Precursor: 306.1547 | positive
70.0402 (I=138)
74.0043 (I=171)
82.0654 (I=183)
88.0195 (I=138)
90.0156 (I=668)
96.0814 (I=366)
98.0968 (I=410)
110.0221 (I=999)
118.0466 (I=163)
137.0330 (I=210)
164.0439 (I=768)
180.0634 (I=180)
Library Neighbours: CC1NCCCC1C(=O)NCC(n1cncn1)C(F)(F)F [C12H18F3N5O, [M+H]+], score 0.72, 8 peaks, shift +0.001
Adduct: [M+H]+
Formula: C12H18F3N5O
Fragments: 164.0439 C5H5F3N3+; 110.0221 C3H3F3N+; 90.0156 C3H2F2N+
Groups: amide, tertiary amine, pyrrolidine, trifluoromethyl
Smiles: CC1C(C(=O)NCC(n2cncn2)C(F)(F)F)CCN1C
Instrument: Bruker timsTOF Pro 2
Collision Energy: 60 eV
